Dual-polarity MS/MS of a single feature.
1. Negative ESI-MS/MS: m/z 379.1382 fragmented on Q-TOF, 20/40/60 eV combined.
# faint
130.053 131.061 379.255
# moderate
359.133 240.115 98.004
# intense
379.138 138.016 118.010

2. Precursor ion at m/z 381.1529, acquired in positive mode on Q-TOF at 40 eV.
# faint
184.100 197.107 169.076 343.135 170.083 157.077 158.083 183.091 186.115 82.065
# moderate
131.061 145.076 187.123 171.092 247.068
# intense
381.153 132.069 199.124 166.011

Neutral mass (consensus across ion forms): 380.1455 from 379.1382 as [M-H]-; 380.1456 from 381.1529 as [M+H]+
Formula	C21H18F2N4O
Fragments	from the [M-H]- precursor, 359.133 C21H16FN4O-; 240.115 C14H14N3O-; 138.016 C7H2F2N-; 118.010 C7HFN-; 98.004 C7N-
Smiles	N#Cc1cc(F)c(C(=O)N2CCC(Cc3nc4ccccc4[nH]3)CC2)c(F)c1
